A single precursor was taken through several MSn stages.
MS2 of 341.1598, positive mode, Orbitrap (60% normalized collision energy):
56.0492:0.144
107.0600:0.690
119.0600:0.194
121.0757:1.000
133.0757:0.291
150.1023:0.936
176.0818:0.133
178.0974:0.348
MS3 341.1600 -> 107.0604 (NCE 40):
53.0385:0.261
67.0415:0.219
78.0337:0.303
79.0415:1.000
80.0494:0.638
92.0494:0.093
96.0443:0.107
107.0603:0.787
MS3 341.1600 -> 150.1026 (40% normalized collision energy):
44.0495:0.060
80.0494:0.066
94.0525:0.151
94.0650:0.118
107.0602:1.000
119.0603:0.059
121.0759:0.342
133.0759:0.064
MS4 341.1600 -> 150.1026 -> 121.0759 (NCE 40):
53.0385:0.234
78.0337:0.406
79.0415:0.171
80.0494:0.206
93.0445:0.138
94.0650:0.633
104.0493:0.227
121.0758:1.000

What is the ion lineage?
C18H21N4O3+ -(C12H14N2O3)-> C6H7N2+
C18H21N4O3+ -(C10H9NO3)-> C8H12N3+ -(CH3N)-> C7H9N2+
adduct: [M+H]+
formula: C18H20N4O3
smiles: CCOc1ccc(NC(=O)N2CCN(c3cccnc3)C(=O)C2)cc1
